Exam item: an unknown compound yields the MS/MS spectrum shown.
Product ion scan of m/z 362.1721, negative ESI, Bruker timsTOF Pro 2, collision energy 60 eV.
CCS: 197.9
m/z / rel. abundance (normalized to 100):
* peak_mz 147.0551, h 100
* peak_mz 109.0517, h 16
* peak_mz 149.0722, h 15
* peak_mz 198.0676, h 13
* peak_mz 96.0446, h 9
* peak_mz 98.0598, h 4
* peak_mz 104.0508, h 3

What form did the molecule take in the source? [M+HCOO]-. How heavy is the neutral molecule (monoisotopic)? 317.1739. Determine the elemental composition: C17H23N3O3. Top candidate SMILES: CCc1noc(CC)c1CNC(=O)c1cccc(C(N)CO)c1. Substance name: 3-(1-amino-2-hydroxyethyl)-N-[(3,5-diethyl-1,2-oxazol-4-yl)methyl]benzamide.
